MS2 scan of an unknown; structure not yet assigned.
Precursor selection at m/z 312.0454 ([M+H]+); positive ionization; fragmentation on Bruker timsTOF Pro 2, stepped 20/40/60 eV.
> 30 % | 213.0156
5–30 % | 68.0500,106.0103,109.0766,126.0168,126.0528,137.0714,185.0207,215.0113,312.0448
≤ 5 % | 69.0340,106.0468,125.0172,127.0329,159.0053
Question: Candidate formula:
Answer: C10H12F3N3OS2
Question: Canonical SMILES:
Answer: CC(Sc1nnc(C2CC2)s1)C(=O)NCC(F)(F)F
Question: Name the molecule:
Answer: 2-[(5-cyclopropyl-1,3,4-thiadiazol-2-yl)sulfanyl]-N-(2,2,2-trifluoroethyl)propanamide
